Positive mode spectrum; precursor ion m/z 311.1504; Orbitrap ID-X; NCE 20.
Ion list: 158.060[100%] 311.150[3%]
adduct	[M+H]+
candidate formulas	C17H18N4O2 (+0.5 ppm), C14H27FO2S2 (-1.7 ppm), C14H22ClF3N2 (+2.5 ppm), C11H24Cl2N6 (-2.7 ppm), C15H23N2O3P (-4.9 ppm); 17 CHNOPSFCl formulas within 5 ppm
formula	C17H18N4O2
fragments	158.060 C10H8NO+
groups	amide; benzene ring; indole; piperidine
smiles	Cn1ccc2c(C(=O)N3CCC(c4ncon4)CC3)cccc21
